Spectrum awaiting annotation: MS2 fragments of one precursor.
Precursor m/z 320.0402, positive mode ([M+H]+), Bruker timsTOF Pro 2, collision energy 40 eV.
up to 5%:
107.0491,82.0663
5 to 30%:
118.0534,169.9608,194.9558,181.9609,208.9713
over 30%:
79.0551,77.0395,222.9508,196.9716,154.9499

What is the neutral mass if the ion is [M+H]+? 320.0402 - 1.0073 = 319.0329 Da.
Elemental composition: C14H14BrN3O, +2.8 ppm, RDBE 9.
Key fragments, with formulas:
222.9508 C8H4BrN2O+, loss of C6H11N
196.9716 C7H6BrN2+, loss of C7H9NO
194.9558 C7H4BrN2+, loss of C7H11NO
154.9499 C6H4Br+, loss of C8H11N3O
118.0534 C7H6N2+, loss of C7H9BrNO
79.0551 C6H7+, loss of C8H8BrN3O
77.0395 C6H5+, loss of C8H10BrN3O; phenyl
Proposed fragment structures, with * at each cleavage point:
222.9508 *c1nc(-c2ccccc2Br)no1
154.9499 *c1ccccc1Br
79.0551 *C1CC(*)C2CC12
77.0395 *c1ccccc1*
The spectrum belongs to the C14H14BrN3O compound NC1CC(c2nc(-c3ccccc3Br)no2)C2CC12.
